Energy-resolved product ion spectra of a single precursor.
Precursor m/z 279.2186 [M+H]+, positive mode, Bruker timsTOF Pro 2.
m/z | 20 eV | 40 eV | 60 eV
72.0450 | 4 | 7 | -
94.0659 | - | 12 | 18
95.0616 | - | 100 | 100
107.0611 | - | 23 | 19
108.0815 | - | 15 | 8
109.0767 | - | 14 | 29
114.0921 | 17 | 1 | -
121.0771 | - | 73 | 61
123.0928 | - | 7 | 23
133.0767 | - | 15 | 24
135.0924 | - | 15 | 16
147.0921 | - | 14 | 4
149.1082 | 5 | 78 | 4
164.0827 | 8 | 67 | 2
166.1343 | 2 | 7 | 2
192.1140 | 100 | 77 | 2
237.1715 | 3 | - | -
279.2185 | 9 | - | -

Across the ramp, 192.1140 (C10H14N3O+) is the base peak at the low end and 95.0616 (C5H7N2+) at the high end.
1. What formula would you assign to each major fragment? 192.1140 C10H14N3O+, 164.0827 C8H10N3O+, 149.1082 C9H13N2+, 147.0921 C9H11N2+, 135.0924 C8H11N2+, 133.0767 C8H9N2+, 123.0928 C7H11N2+, 121.0771 C7H9N2+
2. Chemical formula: C15H26N4O
3. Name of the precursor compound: N-ethyl-4-(1-methyl-1H-pyrazol-5-yl)-N-(propan-2-yl)piperidine-1-carboxamide
4. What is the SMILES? CCN(C(=O)N1CCC(c2ccnn2C)CC1)C(C)C
